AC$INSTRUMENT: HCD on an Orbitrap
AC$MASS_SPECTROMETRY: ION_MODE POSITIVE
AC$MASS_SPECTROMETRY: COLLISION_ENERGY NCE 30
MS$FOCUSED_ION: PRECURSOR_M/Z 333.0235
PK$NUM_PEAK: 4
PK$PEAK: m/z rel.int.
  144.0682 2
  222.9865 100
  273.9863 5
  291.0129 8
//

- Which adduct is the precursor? [M+H]+
- So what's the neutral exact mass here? 332.0160
- Elemental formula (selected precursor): C15H14BrN2O2+
- Note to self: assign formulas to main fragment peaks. 291.0129 C13H12BrN2O+, 273.9863 C13H9BrNO+, 222.9865 C9H8BrN2+
- Fragment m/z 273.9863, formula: C13H9BrNO+
- Which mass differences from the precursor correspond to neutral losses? C2H2O (ketene) to 291.0129
- Best-fit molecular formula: C15H13BrN2O2
- What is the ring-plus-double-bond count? 10
- Functional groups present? amide; benzene ring; furan; aryl bromide
- SMILES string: c1(C2CC(c3ccc(Br)cc3)=NN2C(C)=O)ccco1
